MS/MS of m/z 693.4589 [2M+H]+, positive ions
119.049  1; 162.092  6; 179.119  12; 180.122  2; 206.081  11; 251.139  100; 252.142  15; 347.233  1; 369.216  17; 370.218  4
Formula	C20H30N2O3
Smiles	CC(OC1CCCCCC1)C(=O)NCc1cccc(C(=O)N(C)C)c1
Name	3-{[2-(cycloheptyloxy)propanamido]methyl}-N,N-dimethylbenzamide
Instrument	Bruker timsTOF Pro 2
Collision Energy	40 eV
Ccs	271.1
